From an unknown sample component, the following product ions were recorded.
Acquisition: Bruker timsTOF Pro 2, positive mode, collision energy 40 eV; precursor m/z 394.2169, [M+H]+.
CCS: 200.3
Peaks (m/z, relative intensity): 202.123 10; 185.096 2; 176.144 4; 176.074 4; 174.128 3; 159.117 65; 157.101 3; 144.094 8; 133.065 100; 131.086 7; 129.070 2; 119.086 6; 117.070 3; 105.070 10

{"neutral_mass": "393.2086", "formula": "C20H31N3O3S", "rdbe": "7", "name": "3-(2,4-dimethylphenyl)-N-[(1-methanesulfonylpiperidin-4-yl)methyl]pyrrolidine-1-carboxamide", "smiles": "Cc1ccc(C2CCN(C(=O)NCC3CCN(S(C)(=O)=O)CC3)C2)c(C)c1"}
